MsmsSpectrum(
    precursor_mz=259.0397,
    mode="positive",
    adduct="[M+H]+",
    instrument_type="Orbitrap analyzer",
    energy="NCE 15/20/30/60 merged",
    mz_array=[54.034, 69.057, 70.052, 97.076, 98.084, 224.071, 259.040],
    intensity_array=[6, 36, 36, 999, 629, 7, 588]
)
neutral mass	258.0327
formula	C11H12Cl2N2O
precursor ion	C11H13Cl2N2O+
fragments	98.084 C5H10N2+, 97.076 C5H9N2+, 70.052 C3H6N2+, 69.057 C4H7N+
class	Halobenzenes
groups	benzene ring, aryl chloride
name	Lofexidine
smiles	CC(Oc1c(Cl)cccc1Cl)C1=NCCN1
